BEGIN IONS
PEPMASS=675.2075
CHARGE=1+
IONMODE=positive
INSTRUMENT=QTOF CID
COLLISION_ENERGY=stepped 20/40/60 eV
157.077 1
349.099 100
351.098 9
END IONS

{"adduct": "[2M+Na]+", "formula": "C18H18N2O2S", "smiles": "O=S(=O)(CCc1ccccc1)Cc1ccn(-c2ccccc2)n1"}
